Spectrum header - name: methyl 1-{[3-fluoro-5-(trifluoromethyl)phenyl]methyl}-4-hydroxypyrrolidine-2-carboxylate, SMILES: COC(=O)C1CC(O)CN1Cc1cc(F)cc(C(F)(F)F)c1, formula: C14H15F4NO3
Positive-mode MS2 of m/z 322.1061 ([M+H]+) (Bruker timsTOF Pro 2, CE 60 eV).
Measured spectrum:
> 30 %: m/z 127.036 [C7H5F2+] 177.033 [C8H5F4+]
5–30 %: m/z 107.029 [C7H4F+]
≤ 5 %: m/z 137.020 [C8H3F2+]
Ion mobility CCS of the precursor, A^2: 166.5
